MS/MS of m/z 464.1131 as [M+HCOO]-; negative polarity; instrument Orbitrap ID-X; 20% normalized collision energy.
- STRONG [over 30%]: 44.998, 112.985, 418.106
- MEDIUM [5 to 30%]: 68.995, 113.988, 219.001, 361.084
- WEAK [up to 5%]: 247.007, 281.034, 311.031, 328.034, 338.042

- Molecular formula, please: C22H18ClN5O2
- Compound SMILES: CNC(=O)c1ccc(-c2cnc3cnc(C(=O)N(C)c4ccc(Cl)cc4)cn23)cc1
